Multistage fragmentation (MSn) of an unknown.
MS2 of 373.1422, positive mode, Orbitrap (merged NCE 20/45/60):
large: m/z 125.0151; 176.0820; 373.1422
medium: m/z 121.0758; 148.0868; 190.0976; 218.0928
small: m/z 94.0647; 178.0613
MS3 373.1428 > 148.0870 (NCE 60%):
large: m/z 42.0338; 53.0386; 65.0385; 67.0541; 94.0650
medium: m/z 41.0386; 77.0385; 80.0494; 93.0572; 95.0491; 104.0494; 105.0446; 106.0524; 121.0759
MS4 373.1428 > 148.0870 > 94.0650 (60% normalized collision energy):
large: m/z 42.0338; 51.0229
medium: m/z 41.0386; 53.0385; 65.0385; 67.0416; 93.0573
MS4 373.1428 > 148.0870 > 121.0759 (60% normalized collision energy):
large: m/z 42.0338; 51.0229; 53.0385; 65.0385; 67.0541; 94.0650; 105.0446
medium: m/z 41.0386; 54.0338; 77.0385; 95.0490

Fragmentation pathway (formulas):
C19H22ClN4O2+ -(C11H12ClNO2)-> C8H10N3+ -(C2H2N2)-> C6H8N+
C19H22ClN4O2+ -(C11H12ClNO2)-> C8H10N3+ -(CHN)-> C7H9N2+
Adduct: [M+H]+
Formula: C19H21ClN4O2
Smiles: O=C(CCc1c(C)nc2cc(=O)[nH]n2c1C)N(C)Cc1ccc(Cl)cc1
